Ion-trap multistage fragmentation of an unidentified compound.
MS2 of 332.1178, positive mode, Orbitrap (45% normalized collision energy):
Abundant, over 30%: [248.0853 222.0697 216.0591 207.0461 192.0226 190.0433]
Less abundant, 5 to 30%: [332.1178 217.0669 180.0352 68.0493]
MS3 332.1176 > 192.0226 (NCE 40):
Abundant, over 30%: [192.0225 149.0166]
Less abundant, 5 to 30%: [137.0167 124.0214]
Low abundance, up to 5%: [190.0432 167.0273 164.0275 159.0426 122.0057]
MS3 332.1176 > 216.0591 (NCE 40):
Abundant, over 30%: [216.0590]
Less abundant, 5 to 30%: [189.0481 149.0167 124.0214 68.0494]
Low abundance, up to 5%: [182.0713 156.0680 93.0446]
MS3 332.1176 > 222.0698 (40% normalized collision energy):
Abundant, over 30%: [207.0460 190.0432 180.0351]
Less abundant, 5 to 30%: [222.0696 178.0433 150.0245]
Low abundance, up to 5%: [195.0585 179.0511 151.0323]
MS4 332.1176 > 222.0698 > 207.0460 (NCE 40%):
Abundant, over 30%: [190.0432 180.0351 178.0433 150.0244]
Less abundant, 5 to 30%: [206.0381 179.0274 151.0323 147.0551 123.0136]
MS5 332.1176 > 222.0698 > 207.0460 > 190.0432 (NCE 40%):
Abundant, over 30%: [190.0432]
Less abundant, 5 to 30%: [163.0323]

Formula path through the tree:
C15H18N5O2S+ -(C4H8N2O2)-> C11H10N3S+
C15H18N5O2S+ -(C5H6N2O)-> C10H12N3OS+ -(CH3)-> C9H9N3OS+ -(HO)-> C9H8N3S+
1. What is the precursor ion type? [M+H]+
2. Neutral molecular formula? C15H17N5O2S
3. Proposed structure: COC1CC(c2nnc(C)o2)N(c2ncnc3sc(C)cc23)C1
